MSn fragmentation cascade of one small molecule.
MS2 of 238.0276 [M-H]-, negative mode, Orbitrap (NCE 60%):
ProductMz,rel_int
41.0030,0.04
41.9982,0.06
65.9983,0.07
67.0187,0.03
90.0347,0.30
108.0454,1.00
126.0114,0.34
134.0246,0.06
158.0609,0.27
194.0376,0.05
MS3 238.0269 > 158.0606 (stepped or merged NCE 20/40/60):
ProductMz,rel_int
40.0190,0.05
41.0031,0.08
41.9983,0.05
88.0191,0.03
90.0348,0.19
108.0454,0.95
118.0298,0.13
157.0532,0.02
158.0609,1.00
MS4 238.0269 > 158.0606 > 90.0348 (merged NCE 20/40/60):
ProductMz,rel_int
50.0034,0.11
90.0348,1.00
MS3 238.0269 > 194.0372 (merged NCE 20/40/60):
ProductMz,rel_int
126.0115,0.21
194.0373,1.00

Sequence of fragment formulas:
C11H9ClNO3- -(CHClO2)-> C10H8NO- -(C4H4O)-> C6H4N-
C11H9ClNO3- -(CO2)-> C10H9ClNO-
FORMULA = C11H10ClNO3
SMILES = C(=O)(Nc1ccc(C(=O)O)c(Cl)c1)C1CC1
